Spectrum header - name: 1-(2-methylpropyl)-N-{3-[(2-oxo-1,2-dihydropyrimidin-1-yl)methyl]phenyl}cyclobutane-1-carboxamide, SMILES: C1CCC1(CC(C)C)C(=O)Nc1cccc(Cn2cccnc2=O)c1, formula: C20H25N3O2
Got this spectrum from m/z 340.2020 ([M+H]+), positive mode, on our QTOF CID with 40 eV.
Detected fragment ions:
# Moderate (5-30%)
79.0549 [C6H7+],91.0553 [C7H7+],95.0862 [C7H11+],106.0656 [C7H8N+],143.0859,146.0605,146.0972 [C10H12N+],160.1127 [C11H14N+],170.0967 [C12H12N+],173.1207 [C12H15N+],174.0910 [C11H12NO+],216.1755 [C15H22N+]
# Intense (>30%)
81.0705 [C6H9+],108.0811 [C7H10N+],109.1018 [C8H13+],132.0816,160.0759,188.1085 [C12H14NO+],216.1384 [C14H18NO+],244.1700 [C16H22NO+]
Collision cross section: 188.6
